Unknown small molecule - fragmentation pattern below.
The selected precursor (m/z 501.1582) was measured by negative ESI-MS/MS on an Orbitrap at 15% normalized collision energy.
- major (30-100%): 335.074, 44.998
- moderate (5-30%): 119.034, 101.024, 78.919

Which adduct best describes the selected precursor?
[M+HCOO]-
Molecular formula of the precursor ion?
C26H29O8S-
Note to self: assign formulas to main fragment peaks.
335.074 C20H15O3S-, 101.024 C4H5O3-
What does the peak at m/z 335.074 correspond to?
C20H15O3S-
Assign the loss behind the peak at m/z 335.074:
C6H14O5
Elemental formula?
C25H28O6S
Putative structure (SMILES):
COC1(c2ccc(C)c(Cc3ccc(-c4ccccc4)s3)c2)OC(CO)C(O)C(O)C1O
